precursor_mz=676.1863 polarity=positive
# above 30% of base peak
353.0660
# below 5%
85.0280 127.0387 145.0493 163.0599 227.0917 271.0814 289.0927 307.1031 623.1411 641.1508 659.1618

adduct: [M+NH4]+
formula: C31H30O16
precursor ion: C31H34NO16+
np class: Shikimates and Phenylpropanoids; Coumarins; Simple coumarins
smiles: COc1cc2cc(Oc3ccc4ccc(=O)oc4c3)c(=O)oc2cc1OC1OC(COC(=O)CC(C)(O)CC(=O)O)C(O)C(O)C1O
name: HY-N8128
instrument: Orbitrap ID-X
collision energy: NCE 15
